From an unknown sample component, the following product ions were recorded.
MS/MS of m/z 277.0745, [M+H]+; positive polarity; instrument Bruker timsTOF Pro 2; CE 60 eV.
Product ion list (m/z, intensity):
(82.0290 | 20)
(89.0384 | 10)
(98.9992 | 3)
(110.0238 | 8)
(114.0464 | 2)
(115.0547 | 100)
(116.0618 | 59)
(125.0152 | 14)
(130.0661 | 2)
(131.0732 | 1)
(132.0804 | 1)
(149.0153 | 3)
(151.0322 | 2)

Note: [M+H]+ assumed; M = 277.0745 - 1.0073 = 276.0672 Da.
Accurate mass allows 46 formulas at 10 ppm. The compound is C14H13ClN2O2 (+2.4 ppm, 9 rings plus double bonds).
Annotated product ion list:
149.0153 C9H6Cl+, loss of C5H8N2O2
125.0152 C7H6Cl+, loss of C7H8N2O2; chlorobenzyl
116.0618 C9H8+, loss of C5H6ClN2O2
115.0547 C9H7+, loss of C5H7ClN2O2
110.0238 C5H4NO2+, loss of C9H10ClN
89.0384 C7H5+, loss of C7H9ClN2O2
82.0290 C4H4NO+, loss of C10H10ClNO
Structural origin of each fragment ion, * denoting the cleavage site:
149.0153 *C1CC1c1cccc(Cl)c1
125.0152 *C(*)c1cccc(Cl)c1
116.0618 *c1cccc(C2CC2*)c1
115.0547 *c1cccc(C2CC2*)c1
Match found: C14H13ClN2O2 / C1C(NC(=O)c2cc(C)no2)C1c1cccc(Cl)c1
